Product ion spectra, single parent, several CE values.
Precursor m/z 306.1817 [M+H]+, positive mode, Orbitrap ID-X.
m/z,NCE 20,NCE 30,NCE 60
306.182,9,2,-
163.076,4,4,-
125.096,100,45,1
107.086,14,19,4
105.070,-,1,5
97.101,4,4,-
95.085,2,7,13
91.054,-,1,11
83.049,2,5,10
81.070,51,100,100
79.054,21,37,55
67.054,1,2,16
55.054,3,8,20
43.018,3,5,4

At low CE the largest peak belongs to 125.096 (C8H13O+); by high CE, 81.070 (C6H9+) is largest.
Question: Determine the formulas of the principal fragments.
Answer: 125.096 C8H13O+, 107.086 C8H11+, 95.085 C7H11+, 91.054 C7H7+, 81.070 C6H9+, 79.054 C6H7+, 67.054 C5H7+, 55.054 C4H7+
Question: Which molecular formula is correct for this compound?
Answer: C16H23N3O3
Question: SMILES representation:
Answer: C1(CC=C)(C(=O)N2CCC(c3nc(C)no3)C2)CCOCC1
